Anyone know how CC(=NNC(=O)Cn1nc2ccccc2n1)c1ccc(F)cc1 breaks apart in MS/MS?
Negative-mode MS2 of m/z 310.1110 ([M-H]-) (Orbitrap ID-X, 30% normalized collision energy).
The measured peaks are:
#质荷比  相对强度
118.0404  100
226.1028  13
310.1100  13
92.0499  9
189.0460  7
177.0461  6
121.0452  2
